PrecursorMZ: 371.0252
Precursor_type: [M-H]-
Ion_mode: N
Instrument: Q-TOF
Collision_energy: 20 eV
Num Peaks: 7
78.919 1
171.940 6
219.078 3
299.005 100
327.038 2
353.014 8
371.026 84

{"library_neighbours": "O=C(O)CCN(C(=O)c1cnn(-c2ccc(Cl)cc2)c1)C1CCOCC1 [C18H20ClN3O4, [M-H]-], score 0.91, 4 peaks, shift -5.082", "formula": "C14H17BrN2O5", "smiles": "O=C(O)CCN(CC1CCCO1)C(=O)c1c[nH]c(=O)c(Br)c1"}
